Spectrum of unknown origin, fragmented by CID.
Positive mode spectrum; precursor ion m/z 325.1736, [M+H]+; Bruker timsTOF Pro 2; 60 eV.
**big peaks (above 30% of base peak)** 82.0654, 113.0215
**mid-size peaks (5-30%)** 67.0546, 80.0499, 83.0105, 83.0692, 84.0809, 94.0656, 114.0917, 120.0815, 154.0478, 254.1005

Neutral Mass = 324.1661
Precursor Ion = C14H24F3N2O3+
Fragments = 114.0917 C6H12NO+, 113.0215 C3H4F3O+, 94.0656 C6H8N+, 83.0105 C2H2F3+, 82.0654 C5H8N+
Formula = C14H23F3N2O3
Rdbe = 3
Groups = amide; methoxy; tertiary amine; pyrrolidine; trifluoromethyl
Smiles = COC1CC(CN2CCCC2)N(C(=O)COCC(F)(F)F)C1
Name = 1-[(2S,4S)-4-methoxy-2-[(pyrrolidin-1-yl)methyl]pyrrolidin-1-yl]-2-(2,2,2-trifluoroethoxy)ethan-1-one
